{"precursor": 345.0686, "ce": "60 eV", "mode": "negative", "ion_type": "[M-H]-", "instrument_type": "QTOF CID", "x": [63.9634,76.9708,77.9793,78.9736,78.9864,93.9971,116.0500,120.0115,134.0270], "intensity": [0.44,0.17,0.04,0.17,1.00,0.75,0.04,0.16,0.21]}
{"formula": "C14H19ClN2O4S", "fragments": "134.0270 C4H8NO2S-, 120.0115 C3H6NO2S-, 93.9971 CH4NO2S-, 78.9864 CH3O2S-, 78.9736 HNO2S-, 77.9793 CH2O2S-, 76.9708 CHO2S-, 63.9634 O2S-", "smiles": "CC1CN(Cc2c(Cl)cccc2C(=O)O)CCN1S(C)(=O)=O", "name": "3-chloro-2-{[(3R)-4-methanesulfonyl-3-methylpiperazin-1-yl]methyl}benzoic acid"}
